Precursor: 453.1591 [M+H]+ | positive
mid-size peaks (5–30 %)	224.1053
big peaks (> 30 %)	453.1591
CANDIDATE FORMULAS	C23H24N4O4S (0.0 ppm), C16H34Cl2N2O6S (+0.8 ppm), C26H20F4N2O (+1.4 ppm), C19H33Cl2F3O2S (-2.7 ppm), C26H23F3N2S (-3.5 ppm); 133 CHNOPSFCl formulas within 5 ppm
FORMULA	C23H24N4O4S
SMILES	CCOc1ccc(S(=O)(=O)Nc2ccc(-c3cn4ccc(C)nc4n3)cc2)c(OCC)c1
INSTRUMENT	Orbitrap ID-X
COLLISION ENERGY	20% (normalized)
